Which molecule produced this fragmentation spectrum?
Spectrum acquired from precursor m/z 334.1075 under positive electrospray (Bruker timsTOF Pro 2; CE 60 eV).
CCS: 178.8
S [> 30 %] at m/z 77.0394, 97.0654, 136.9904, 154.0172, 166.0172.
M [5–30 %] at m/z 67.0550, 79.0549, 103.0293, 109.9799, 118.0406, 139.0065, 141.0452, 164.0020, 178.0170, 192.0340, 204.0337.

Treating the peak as [M+H]+ leaves a neutral of 334.1075 - 1.0073 = 333.1002 Da.
Accurate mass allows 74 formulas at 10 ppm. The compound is C15H16ClN5O2 (+2.9 ppm, 10 rings plus double bonds).
Product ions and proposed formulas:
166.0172 C7H5ClN3+, loss of C8H12N2O2
154.0172 C6H5ClN3+, loss of C9H12N2O2
136.9904 C6H2ClN2+, loss of C9H15N3O2
118.0406 C6H4N3+, loss of C9H13ClN2O2
97.0654 C6H9O+, loss of C9H8ClN5O
79.0549 C6H7+, loss of C9H10ClN5O2
77.0394 C6H5+, loss of C9H12ClN5O2
Fragment-to-structure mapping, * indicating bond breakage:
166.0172 *C(*)Nc1ncc(C#N)cc1Cl
154.0172 *Nc1ncc(C#N)cc1Cl
136.9904 *c1ncc(C#N)cc1Cl
118.0406 *Nc1ncc(C#N)cc1*
Correct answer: Cc1noc(C(Nc2ncc(C#N)cc2Cl)C2CCOCC2)n1 with formula C15H16ClN5O2
